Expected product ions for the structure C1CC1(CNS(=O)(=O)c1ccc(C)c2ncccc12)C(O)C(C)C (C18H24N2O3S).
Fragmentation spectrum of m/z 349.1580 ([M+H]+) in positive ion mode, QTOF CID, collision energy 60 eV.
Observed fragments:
ion at 115.0547, 3
ion at 117.0580, 3
ion at 142.0661, 19 <C10H8N+>
ion at 143.0738, 100 <C10H9N+>
ion at 159.0678, 2
ion at 160.0759, 2
ion at 223.0539, 14
CCS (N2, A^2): 185.4
